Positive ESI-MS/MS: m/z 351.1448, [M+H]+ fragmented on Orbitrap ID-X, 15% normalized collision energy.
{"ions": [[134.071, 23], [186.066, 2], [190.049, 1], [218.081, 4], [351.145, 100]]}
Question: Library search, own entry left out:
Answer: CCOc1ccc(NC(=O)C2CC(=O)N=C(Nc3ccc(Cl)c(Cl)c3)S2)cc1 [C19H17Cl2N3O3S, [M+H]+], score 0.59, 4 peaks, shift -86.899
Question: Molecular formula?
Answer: C19H18N4O3
Question: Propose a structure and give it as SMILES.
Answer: CCOc1ccccc1NC(=O)C1CC(=O)n2c(nc3ccccc32)N1
